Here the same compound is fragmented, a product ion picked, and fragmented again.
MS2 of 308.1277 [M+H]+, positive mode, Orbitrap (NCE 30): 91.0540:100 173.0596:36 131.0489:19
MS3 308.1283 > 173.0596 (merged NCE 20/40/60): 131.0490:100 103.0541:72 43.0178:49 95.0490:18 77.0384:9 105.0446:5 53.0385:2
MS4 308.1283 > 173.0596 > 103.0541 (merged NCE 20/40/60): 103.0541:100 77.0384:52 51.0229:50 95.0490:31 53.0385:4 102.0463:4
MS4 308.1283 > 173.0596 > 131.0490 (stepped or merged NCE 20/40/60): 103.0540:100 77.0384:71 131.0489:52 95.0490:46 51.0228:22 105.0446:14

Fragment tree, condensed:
C19H18NO3+ -(C8H9NO)-> C11H9O2+ -(C3H2O2)-> C8H7+
C19H18NO3+ -(C8H9NO)-> C11H9O2+ -(C2H2O)-> C9H7O+
Formula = C19H17NO3
Smiles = C(c1ccccc1)N1C(=O)C(O)=C(C(C)=O)C1c1ccccc1
